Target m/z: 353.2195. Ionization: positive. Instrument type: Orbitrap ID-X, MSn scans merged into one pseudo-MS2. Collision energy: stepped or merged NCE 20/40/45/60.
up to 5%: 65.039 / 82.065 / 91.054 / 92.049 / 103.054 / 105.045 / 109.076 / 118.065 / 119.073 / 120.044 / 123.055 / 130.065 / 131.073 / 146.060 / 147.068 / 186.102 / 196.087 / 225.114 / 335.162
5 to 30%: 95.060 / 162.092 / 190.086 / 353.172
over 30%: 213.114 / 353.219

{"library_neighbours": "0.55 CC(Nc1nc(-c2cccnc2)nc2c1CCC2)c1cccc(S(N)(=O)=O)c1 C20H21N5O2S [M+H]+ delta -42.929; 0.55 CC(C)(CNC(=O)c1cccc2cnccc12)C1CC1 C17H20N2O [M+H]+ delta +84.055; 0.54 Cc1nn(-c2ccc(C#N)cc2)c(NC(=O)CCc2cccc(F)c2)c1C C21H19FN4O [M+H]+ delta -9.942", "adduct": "[M+Na]+", "formula": "C20H30N2O2", "groups": "amide, benzene ring, pyrrolidine", "smiles": "CC(C)(C)CC(=O)NCC(=O)N1CCCC1CCc1ccccc1"}
